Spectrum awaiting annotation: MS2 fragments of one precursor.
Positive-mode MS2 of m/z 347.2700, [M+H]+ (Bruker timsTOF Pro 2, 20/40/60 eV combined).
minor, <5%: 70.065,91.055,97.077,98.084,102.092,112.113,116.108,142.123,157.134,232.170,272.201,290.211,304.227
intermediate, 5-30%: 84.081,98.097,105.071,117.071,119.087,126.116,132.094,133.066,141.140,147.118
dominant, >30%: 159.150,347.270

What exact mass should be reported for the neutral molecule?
346.2620
The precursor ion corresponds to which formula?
C21H35N2O2+
Label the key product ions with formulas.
159.150 C8H19N2O+, 147.118 C11H15+, 141.140 C8H17N2+, 133.066 C9H9O+, 132.094 C10H12+, 126.116 C7H14N2+, 105.071 C8H9+, 98.097 C6H12N+
Any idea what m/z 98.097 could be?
C6H12N+
Loss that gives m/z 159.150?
C13H16O
Assigned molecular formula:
C21H34N2O2
Rings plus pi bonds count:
6
Detected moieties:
amide; alcohol; tertiary amine; benzene ring; piperazine
Structure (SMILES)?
CC(O)CN1CCN(C(=O)CCc2ccc(C(C)(C)C)cc2)C(C)C1
What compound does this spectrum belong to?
3-(4-tert-butylphenyl)-1-[4-(2-hydroxypropyl)-2-methylpiperazin-1-yl]propan-1-one
